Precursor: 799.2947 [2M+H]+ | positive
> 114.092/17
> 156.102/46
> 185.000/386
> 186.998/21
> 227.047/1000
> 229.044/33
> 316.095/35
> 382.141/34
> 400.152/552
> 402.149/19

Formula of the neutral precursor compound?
C19H26ClNO6
Functional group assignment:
carboxylic acid; amide; methoxy; benzene ring; aryl chloride
SMILES:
OC(=O)CCN(C(=O)c1cc(Cl)c(OC(C)C)c(OC)c1)C1CCOCC1
Instrument:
Bruker timsTOF Pro 2
Energy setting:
40 eV
CCS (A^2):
270.8
